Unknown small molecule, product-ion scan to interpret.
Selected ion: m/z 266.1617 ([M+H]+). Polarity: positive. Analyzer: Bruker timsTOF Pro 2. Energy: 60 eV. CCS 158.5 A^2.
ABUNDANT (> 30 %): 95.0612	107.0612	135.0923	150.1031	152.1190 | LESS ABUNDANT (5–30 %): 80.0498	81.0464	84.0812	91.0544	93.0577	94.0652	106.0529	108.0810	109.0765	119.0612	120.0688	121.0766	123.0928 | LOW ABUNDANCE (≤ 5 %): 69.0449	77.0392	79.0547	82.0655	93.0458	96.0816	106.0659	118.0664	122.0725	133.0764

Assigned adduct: [M+H]+. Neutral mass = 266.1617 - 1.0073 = 265.1544 Da.
Only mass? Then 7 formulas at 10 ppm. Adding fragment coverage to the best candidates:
C12H19N5O2 +2.1 ppm, 94%
C9H20FN5O3 -2.2 ppm, 16%
C10H24N3O3P -4.2 ppm, 14%
C7H20ClN9 +5.3 ppm, 3%
Result: C12H19N5O2 explains the most MS/MS signal at +2.1 ppm, RDBE 6.
Fragment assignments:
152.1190 C8H14N3+, loss of C4H6N2O2
150.1031 C8H12N3+, loss of C4H8N2O2
135.0923 C8H11N2+, loss of C4H9N3O2
107.0612 C6H7N2+, loss of C6H13N3O2
95.0612 C5H7N2+, loss of C7H13N3O2
81.0464 C4H5N2+, loss of C8H15N3O2
80.0498 C5H6N+, loss of C7H14N4O2
Suggested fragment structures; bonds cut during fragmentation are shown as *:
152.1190 *N1CCC(c2cnc[nH]2)CC1
150.1031 *N1CCC(c2cnc[nH]2)CC1
135.0923 *CCC(CC*)c1cnc[nH]1
81.0464 *C(*)c1cnc[nH]1
Structure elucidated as N1(C(=O)CNC(=O)NC)CCC(c2cnc[nH]2)CC1; its formula is C12H19N5O2.
